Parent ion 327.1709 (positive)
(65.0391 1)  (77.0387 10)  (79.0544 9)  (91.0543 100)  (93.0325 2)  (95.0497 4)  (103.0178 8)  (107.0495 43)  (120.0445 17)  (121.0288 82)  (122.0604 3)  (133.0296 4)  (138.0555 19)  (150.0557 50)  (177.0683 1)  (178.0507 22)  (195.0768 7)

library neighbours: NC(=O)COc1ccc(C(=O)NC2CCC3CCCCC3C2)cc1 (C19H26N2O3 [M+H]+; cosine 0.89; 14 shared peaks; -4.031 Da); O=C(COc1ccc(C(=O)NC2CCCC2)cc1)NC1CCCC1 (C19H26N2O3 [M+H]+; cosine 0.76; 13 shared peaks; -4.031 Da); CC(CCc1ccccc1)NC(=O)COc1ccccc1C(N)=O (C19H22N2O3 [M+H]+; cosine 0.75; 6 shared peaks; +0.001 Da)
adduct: [M+H]+
neutral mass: 326.1630
candidate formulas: C12H28ClN4O2P (-0.7 ppm), C13H28Cl2N4O (-1.2 ppm), C19H22N2O3 (+1.8 ppm), C16H29ClF2S (-3.2 ppm), C18H27ClO3 (-3.8 ppm); 38 CHNOPSFCl formulas within 10 ppm
formula: C19H22N2O3
groups: amide; benzene ring
smiles: CC(CCc1ccccc1)NC(=O)c1ccc(OCC(N)=O)cc1
instrument: Bruker timsTOF Pro 2
collision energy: 40 eV
ccs: 177.7
